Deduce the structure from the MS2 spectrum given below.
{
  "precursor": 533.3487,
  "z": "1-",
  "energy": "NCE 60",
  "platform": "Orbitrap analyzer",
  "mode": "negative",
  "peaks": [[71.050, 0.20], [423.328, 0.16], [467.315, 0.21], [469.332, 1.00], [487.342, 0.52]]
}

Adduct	[M+HCOO]-
Formula	C30H48O5
Smiles	CC1CCC2(C(=O)O)CCC3(C)C(=CCC4C5(C)CC(O)C(O)C(C)(C)C5CCC43C)C2C1(C)O
Name	Tormentic acid
